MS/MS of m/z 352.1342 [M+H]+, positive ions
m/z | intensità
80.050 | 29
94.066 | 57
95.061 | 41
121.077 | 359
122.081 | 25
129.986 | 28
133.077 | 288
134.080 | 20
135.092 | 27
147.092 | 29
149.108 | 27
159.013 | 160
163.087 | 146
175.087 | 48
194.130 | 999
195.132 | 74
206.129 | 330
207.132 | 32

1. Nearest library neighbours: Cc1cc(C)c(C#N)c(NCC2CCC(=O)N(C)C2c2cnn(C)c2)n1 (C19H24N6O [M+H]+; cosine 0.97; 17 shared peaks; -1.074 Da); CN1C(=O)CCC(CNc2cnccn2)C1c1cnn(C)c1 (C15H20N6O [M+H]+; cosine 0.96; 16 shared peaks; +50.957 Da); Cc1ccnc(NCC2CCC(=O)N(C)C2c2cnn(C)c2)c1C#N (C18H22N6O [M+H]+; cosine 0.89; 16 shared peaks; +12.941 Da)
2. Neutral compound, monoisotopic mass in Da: 351.1262
3. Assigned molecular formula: C16H19ClFN5O
4. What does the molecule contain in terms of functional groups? lactam; pyridine; pyrazole; aryl fluoride; aryl chloride
5. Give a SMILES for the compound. CN1C(=O)CCC(CNc2ncc(Cl)cc2F)C1c1cnn(C)c1
6. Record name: (5R,6S)-5-{[(5-chloro-3-fluoropyridin-2-yl)amino]methyl}-1-methyl-6-(1-methyl-1H-pyrazol-4-yl)piperidin-2-one
7. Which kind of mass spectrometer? Bruker timsTOF Pro 2
8. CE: 20/40/60 eV combined
9. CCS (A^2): 179.5
